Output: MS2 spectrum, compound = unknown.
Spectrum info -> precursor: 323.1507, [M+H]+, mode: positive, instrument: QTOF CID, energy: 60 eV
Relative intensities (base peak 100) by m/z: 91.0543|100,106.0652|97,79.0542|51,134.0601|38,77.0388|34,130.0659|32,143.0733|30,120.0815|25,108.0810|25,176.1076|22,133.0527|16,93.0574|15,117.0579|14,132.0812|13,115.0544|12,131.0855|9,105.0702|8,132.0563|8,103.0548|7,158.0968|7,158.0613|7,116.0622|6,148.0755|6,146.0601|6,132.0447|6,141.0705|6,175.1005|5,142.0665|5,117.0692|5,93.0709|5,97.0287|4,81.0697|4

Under [M+H]+, neutral M equals 323.1507 - 1.0073 = 322.1434 Da.
Formula: C18H18N4O2, +1.4 ppm, RDBE 12 (one of 41 candidates at 10 ppm).
Fragments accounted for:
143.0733 C10H9N+, loss of C8H10N3O2
134.0601 C8H8NO+, loss of C10H11N3O
130.0659 C9H8N+, loss of C9H11N3O2
106.0652 C7H8N+, loss of C11H11N3O2
91.0543 C7H7+, loss of C11H12N4O2; benzyl/tropylium
79.0542 C6H7+, loss of C12H12N4O2
77.0388 C6H5+, loss of C12H14N4O2; phenyl
For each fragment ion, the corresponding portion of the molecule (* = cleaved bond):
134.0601 *Cc1cccc(NC(*)=O)c1
91.0543 *Cc1cccc(*)c1
79.0542 *c1cccc(*)c1
77.0388 *c1cccc(*)c1
Annotation: N#Cc1cccnc1NCc1cccc(NC(=O)C2CCCO2)c1, C18H18N4O2
